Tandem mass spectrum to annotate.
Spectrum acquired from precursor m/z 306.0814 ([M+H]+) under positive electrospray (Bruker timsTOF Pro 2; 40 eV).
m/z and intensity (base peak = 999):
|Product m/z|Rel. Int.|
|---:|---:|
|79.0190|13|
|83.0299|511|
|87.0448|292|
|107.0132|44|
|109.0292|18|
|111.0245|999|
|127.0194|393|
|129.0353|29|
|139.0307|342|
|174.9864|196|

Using [M+H]+, the arithmetic 306.0814 - 1.0073 gives 305.0741 Da for M.
formula_candidates=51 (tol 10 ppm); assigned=C12H16FNO5S; error=+2.6 ppm; rdbe=5
Fragment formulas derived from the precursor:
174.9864 C6H4FO3S+, loss of C6H13NO2
111.0245 C6H4FO+, loss of C6H13NO4S
87.0448 C4H7O2+, loss of C8H10FNO3S
83.0299 C5H4F+, loss of C7H13NO5S
Which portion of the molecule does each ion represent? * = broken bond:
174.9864 *Oc1ccc(S(*)(=O)=O)cc1F
111.0245 *Oc1ccc(*)cc1F
87.0448 *CCCC(=O)O
The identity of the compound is c1c(S(=O)(=O)N(C)C)ccc(OCCCC(=O)O)c1F, formula C12H16FNO5S.
